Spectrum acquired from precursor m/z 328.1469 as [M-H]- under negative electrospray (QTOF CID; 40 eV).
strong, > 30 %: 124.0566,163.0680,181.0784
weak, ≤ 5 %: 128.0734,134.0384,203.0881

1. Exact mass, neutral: 329.1540
2. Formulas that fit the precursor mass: C18H20FN3O2 (+0.7 ppm), C12H26Cl2FN5 (-2.3 ppm), C11H25FN3O5P (+7.9 ppm); 39 CHNOPSFCl formulas within 10 ppm
3. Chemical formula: C18H20FN3O2
4. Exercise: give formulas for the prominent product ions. 181.0784 C9H10FN2O-; 163.0680 C9H8FN2-; 124.0566 C7H7FN-
5. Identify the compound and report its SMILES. Cc1ccc(CNC(=O)NCC(=O)Nc2ccc(F)cc2C)cc1
